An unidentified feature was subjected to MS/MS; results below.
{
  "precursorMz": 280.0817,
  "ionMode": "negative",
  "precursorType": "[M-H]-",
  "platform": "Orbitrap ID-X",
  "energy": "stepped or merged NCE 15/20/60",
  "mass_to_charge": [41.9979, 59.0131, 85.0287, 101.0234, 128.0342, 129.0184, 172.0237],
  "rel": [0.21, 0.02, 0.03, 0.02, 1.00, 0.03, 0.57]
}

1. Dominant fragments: 172.0237 C6H6NO5-; 128.0342 C5H6NO3-; 41.9979 CNO-
2. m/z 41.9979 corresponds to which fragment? CNO-
3. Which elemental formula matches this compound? C13H15NO6
4. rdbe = 7
5. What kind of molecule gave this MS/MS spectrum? Carboxylic acids and derivatives / Amino acids, peptides, and analogues
6. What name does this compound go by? N-[(Benzyloxy)carbonyl]glutamic acid
7. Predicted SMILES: O=C(O)CCC(NC(=O)OCc1ccccc1)C(=O)O
